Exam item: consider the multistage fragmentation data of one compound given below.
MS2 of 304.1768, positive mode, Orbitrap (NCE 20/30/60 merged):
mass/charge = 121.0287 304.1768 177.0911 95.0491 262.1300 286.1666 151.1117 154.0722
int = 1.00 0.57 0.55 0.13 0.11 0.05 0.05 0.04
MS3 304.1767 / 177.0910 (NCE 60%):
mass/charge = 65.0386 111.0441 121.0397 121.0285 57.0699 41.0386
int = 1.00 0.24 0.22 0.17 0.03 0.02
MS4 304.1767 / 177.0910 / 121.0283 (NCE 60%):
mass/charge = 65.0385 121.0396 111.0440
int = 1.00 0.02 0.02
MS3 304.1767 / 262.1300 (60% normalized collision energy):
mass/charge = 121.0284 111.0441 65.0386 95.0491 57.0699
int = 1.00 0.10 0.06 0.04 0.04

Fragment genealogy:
C15H22N5O2+, minus C4H9N5 gives C11H13O2+, minus C4H8 gives C7H5O2+
C15H22N5O2+, minus C3H6 gives C12H16N5O2+
adduct: [M+H]+
formula: C15H21N5O2
smiles: CCCCOc1ccc(C(=O)Nc2nnn(CCC)n2)cc1
